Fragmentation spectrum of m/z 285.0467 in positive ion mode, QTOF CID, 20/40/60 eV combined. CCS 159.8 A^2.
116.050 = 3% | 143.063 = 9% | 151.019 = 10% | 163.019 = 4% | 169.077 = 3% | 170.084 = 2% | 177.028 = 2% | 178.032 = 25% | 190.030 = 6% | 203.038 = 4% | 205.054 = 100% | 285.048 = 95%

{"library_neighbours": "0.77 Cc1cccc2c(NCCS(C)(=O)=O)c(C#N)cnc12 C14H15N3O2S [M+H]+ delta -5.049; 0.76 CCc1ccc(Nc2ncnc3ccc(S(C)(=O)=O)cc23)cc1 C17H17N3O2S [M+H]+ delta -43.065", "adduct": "[M+H]+", "formula": "C12H13ClN2O2S", "name": "6-chloro-N-(2-methanesulfonylethyl)quinolin-4-amine", "smiles": "c12cc(Cl)ccc1nccc2NCCS(C)(=O)=O"}
